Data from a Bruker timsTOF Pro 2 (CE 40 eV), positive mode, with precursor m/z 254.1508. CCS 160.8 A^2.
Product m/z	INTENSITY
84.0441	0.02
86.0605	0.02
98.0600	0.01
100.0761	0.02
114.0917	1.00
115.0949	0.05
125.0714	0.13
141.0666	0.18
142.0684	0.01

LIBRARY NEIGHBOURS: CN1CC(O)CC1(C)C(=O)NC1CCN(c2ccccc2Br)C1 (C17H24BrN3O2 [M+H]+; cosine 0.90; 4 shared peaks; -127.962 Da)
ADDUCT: [M+H]+
FORMULA: C12H19N3O3
GROUPS: tertiary amine, morpholine, pyrimidine
NAME: 1,3-dimethyl-6-[(3-methylmorpholin-4-yl)methyl]-1,2,3,4-tetrahydropyrimidine-2,4-dione
SMILES: CC1COCCN1Cc1cc(=O)n(C)c(=O)n1C
